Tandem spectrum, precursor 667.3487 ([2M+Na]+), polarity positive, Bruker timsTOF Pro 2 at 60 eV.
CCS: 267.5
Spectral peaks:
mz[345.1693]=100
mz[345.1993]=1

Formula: C19H22N4O
Fragments: 345.1693 C19H22N4NaO+
